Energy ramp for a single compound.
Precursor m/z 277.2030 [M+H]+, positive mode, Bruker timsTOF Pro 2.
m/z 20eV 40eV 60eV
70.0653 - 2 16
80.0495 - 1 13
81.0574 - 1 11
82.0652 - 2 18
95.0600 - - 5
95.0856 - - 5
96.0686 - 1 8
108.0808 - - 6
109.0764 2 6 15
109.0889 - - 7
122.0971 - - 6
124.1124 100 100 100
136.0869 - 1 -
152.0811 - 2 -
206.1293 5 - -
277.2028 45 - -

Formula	C15H24N4O
Smiles	Cn1ccnc1CCNC(=O)C(C1CC1)N1CCCC1
